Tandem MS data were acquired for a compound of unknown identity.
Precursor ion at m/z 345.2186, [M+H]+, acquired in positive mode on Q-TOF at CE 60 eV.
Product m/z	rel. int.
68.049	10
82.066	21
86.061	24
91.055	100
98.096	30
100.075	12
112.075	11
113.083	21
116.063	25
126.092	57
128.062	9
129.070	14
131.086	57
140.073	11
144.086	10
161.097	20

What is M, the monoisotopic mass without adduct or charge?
344.2100
What's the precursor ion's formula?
C20H29N2O3+
Major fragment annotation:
131.086 C10H11+; 126.092 C7H12NO+; 116.063 C9H8+; 113.083 C6H11NO+; 98.096 C6H12N+; 91.055 C7H7+; 86.061 C4H8NO+; 82.066 C5H8N+
Looking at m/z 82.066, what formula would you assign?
C5H8N+
What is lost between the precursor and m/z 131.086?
C10H18N2O3
Which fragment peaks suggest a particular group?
100.075 = methylene-morpholinium; 91.055 = benzyl/tropylium
Empirical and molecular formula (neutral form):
C20H28N2O3
rdbe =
8
Which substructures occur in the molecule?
amide, tertiary amine, benzene ring, morpholine, pyrrolidine
Compound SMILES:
O=C(COc1ccc2c(c1)CCCC2)N1CCC(N2CCOCC2)C1
Name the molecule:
1-[3-(morpholin-4-yl)pyrrolidin-1-yl]-2-(5,6,7,8-tetrahydronaphthalen-2-yloxy)ethan-1-one
